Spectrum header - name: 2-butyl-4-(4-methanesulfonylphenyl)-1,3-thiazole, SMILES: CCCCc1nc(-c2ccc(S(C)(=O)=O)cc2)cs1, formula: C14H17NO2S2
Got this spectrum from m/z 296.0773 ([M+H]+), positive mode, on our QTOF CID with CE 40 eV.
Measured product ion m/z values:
s [30-100%]:
217.093 [C13H15NS+],175.046 [C10H9NS+]
m [5-30%]:
296.079 [C14H18NO2S2+],253.024 [C11H11NO2S2+],188.054 [C11H10NS+],174.038 [C10H8NS+],134.019
w [0-5%]:
202.070 [C12H12NS+]
CCS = 176.2
